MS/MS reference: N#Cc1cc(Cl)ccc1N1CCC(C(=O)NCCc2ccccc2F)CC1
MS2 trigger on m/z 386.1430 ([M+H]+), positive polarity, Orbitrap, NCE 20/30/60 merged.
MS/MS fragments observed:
55.0542 0.10
103.0541 0.06
123.0603 0.14
140.0261 0.07
140.0868 0.06
165.0214 0.06
167.0729 0.10
202.0418 0.06
219.0684 0.20
229.0527 0.12
247.0631 1.00
386.1426 0.14
